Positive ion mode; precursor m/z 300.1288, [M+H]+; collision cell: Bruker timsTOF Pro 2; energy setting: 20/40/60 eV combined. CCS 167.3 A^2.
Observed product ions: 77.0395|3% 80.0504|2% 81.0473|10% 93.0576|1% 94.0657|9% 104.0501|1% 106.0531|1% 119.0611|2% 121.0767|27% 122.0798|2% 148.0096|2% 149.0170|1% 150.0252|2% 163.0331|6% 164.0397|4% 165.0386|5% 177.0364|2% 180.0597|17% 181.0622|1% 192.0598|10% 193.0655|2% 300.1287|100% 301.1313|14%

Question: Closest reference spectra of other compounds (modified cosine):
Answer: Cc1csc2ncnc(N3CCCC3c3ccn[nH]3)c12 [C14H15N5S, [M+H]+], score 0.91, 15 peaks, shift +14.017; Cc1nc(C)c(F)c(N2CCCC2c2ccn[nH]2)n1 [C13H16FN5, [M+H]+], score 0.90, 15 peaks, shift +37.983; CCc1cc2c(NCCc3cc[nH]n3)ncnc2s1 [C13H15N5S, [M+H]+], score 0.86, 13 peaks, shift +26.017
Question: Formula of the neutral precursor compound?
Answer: C15H17N5S
Question: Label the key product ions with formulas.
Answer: 192.0598 C9H10N3S+; 180.0597 C8H10N3S+; 121.0767 C7H9N2+
Question: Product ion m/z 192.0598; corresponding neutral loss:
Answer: C6H8N2
Question: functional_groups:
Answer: pyrrolidine, thiophene, pyrazole, pyrimidine
Question: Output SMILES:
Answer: CCc1cc2c(N3CCCC3c3ccn[nH]3)ncnc2s1
